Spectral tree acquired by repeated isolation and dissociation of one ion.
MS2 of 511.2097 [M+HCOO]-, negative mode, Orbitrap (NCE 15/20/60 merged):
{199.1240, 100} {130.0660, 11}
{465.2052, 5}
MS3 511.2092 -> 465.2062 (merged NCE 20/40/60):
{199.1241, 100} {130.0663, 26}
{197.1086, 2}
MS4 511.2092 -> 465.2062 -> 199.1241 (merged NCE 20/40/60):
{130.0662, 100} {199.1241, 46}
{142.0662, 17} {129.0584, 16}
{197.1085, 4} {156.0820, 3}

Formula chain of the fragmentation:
C28H27N6O4- -(CH2O2)-> C27H25N6O2- -(C14H10N4O2)-> C13H15N2-
Formula: C27H26N6O2
Smiles: C1CCC(c2cc3ccccc3[nH]2)CN1C(=O)Nc1cccc(Cn2nc3ccccn3c2=O)c1
